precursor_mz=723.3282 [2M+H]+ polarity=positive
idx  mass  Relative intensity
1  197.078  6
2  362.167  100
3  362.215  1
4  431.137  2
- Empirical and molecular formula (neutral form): C19H21F2N3O2
- Which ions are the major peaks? 197.078 C11H11F2O+
- Hydrogen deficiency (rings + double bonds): 10
- Does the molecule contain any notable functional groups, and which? amide, benzene ring, pyrazole
- Compound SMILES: c12ccc(OC(F)F)cc1CCCC2NC(=O)C1CC1c1cnn(C)c1
- MS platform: Bruker timsTOF Pro 2
- Energy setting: 20 eV
- Collision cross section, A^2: 266.7
